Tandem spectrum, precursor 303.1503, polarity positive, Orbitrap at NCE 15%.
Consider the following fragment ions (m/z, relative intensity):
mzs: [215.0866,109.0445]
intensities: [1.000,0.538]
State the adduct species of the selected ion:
[M+H]+
Enter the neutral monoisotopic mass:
302.1431
What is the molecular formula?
C17H19FN2O2
Class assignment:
Carboxylic acids and derivatives / Amino acids, peptides, and analogues
Title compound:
Safinamide
SMILES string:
CC(NCc1ccc(OCc2cccc(F)c2)cc1)C(N)=O
